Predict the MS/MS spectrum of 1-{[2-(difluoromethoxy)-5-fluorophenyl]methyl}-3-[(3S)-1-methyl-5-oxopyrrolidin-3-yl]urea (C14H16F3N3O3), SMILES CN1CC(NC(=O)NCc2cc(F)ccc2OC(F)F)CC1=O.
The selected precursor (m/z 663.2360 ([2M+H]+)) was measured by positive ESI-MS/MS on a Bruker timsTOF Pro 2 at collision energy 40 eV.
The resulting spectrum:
strong (30-100%): 98.0600 [C5H8NO+] / 115.0865 [C5H11N2O+] / 332.1217 [C14H17F3N3O3+]
medium (5-30%): 141.0654 [C6H9N2O2+] / 152.0507 [C8H7FNO+] / 192.0622 / 215.0620 [C12H8FN2O+] / 235.0692 [C9H10F3N2O2+]
weak (0-5%): 99.0583 / 125.0397 [C7H6FO+] / 125.0422 / 172.0512 / 172.0559 / 175.0296
